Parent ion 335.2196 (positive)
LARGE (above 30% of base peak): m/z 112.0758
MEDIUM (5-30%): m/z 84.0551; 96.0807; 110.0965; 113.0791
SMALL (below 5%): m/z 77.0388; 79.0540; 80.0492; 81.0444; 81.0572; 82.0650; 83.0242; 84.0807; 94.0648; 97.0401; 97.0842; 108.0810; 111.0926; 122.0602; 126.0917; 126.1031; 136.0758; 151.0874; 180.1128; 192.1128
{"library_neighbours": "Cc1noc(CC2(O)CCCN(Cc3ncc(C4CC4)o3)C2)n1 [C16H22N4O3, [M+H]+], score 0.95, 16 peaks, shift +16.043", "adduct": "[M+H]+", "formula": "C16H26N6O2", "diagnostic_ions": "84.0807 = tetrahydropyridinium (piperidine type)", "smiles": "CCCn1c(C)nnc1CN1CCCC(O)(Cc2nc(C)no2)C1", "instrument": "Bruker timsTOF Pro 2", "collision_energy": "60 eV", "ccs": "181.0"}
